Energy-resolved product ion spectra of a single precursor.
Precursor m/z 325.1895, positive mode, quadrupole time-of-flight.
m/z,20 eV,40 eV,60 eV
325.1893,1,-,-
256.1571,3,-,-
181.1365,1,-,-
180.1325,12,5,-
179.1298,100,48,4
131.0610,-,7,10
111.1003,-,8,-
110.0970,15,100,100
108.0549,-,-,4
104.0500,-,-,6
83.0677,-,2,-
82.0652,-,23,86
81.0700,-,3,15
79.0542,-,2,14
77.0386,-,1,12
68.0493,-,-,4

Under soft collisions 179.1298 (C9H15N4+) leads; under hard collisions 110.0970 (C7H12N+) leads.
Q: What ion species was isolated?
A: [M+H]+
Q: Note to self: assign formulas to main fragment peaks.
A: 179.1298 C9H15N4+, 131.0610 C8H7N2+, 110.0970 C7H12N+, 82.0652 C5H8N+, 81.0700 C6H9+, 79.0542 C6H7+, 77.0386 C6H5+
Q: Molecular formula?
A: C16H20N8
Q: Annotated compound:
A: 1-[(1-phenyl-1H-1,2,3,4-tetrazol-5-yl)methyl]-2-[(1H-1,2,4-triazol-1-yl)methyl]piperidine
Q: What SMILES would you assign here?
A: c1ccc(-n2nnnc2CN2CCCCC2Cn2cncn2)cc1
